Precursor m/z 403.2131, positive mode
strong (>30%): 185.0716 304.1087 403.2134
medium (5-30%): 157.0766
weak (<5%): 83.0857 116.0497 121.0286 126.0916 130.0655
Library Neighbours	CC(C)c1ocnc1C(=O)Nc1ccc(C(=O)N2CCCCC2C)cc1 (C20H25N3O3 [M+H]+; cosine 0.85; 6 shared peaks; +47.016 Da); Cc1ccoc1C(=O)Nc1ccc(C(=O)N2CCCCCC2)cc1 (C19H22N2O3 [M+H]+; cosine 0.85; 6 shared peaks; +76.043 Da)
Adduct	[M+H]+
Candidate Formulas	C13H31FN6O5S (-0.6 ppm), C24H26N4O2 (+0.6 ppm), C13H28F2N6O6 (+4.9 ppm), C11H28ClFN10O3 (+9.9 ppm); 91 CHNOPSFCl formulas within 10 ppm
Formula	C24H26N4O2
Smiles	Cc1ccn(-c2ccc(C(=O)Nc3ccc(C(=O)N4CCC(C)CC4)cc3)cc2)n1
Instrument	Bruker timsTOF Pro 2
Collision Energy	20/40/60 eV combined
Ccs	196.5
